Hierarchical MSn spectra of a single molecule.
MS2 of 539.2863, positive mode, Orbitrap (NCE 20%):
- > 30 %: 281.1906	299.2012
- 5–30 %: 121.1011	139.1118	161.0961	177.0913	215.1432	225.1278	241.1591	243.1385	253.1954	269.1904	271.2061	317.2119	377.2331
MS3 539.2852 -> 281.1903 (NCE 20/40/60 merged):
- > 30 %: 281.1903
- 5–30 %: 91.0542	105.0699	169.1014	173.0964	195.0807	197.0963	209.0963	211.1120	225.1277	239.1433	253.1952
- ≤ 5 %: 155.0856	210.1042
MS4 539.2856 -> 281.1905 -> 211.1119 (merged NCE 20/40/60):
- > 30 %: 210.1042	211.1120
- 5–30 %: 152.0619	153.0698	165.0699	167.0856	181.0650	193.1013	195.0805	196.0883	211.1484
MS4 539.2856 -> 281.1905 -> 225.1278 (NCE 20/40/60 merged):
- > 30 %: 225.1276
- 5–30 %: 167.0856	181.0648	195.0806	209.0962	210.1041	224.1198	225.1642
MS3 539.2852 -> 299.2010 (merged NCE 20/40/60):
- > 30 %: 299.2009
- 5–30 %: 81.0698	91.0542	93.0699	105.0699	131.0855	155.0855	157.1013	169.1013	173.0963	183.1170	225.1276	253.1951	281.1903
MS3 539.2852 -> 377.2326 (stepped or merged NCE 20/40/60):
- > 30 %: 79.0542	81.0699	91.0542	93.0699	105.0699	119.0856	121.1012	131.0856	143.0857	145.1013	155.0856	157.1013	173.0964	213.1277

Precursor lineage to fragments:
C28H43O10+ -(C8H18O9)-> C20H25O+ -(C4H8)-> C16H17O+
C28H43O10+ -(C8H16O8)-> C20H27O2+
C28H43O10+ -(C6H10O5)-> C22H33O5+
What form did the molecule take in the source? [M+H]+. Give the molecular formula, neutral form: C28H42O10. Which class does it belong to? Lipids and lipid-like molecules > Prenol lipids > Terpene glycosides. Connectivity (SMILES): CC(=O)OC12CC(C)C(O)C1C=C(COC1OC(CO)C(O)C(O)C1O)CCC1C(C=C(C)C2=O)C1(C)C.
